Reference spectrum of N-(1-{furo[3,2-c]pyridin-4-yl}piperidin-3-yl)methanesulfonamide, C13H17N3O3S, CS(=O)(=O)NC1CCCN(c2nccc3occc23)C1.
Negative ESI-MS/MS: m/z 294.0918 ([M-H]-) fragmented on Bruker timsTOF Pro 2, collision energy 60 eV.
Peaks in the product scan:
63.963:18[O2S-] 77.966:3[NO2S-] 78.973:97[HNO2S-] 78.985:18[CH3O2S-] 93.997:100[CH4NO2S-] 132.033:46[C7H4N2O-] 145.041:18[C8H5N2O-] 146.049:3[C8H6N2O-] 147.057:7[C8H7N2O-] 158.047:5[C9H6N2O-] 159.056:31[C9H7N2O-] 171.056:2[C10H7N2O-] 183.056:2[C11H7N2O-] 187.086:6[C11H11N2O-]
Collision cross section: 166.5
